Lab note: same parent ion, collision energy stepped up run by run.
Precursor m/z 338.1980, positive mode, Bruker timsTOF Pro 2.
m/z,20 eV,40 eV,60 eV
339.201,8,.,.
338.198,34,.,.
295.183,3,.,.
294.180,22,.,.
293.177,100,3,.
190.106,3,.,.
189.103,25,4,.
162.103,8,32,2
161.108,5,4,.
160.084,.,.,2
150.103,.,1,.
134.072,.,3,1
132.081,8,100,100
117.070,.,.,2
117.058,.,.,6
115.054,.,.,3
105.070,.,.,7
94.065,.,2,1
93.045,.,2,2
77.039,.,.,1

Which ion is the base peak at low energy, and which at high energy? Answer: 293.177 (C18H21N4+) and 132.081 (C9H10N+), respectively.
adduct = [M+H]+
formula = C19H23N5O
smiles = NC(=O)C1c2ccccc2CCN1Cc1nnc(C2CC2)n1C1CC1
